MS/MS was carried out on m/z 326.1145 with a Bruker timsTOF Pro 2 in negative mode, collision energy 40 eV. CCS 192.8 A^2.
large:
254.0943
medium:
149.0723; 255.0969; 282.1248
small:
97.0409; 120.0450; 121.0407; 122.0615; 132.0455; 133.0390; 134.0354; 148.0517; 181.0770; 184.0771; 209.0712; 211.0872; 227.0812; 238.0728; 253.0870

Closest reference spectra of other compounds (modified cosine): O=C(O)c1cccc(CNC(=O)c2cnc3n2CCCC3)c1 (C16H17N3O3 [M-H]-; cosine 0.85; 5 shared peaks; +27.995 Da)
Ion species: [M-H]-
Formula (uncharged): C17H17N3O4
Any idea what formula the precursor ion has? C17H16N3O4-
Neutral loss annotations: CO2 (carbon dioxide) to 282.1248
Proposed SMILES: CCn1cnc2c(c1=O)CCN(C(=O)c1ccc(C(=O)O)cc1)C2
